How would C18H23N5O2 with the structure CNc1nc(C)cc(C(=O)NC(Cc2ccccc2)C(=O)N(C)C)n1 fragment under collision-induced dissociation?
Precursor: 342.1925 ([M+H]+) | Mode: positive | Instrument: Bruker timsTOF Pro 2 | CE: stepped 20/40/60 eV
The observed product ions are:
mass/charge:
95.061, 122.072, 214.135, 241.146, 251.130, 269.141, 297.136, 342.193
rel_int:
0.20, 0.36, 0.17, 0.09, 0.11, 1.00, 0.09, 0.42
ion:
C5H7N2+, C6H8N3+, C13H16N3+, C14H17N4+, C15H15N4+, C15H17N4O+, C16H17N4O2+, C18H24N5O2+
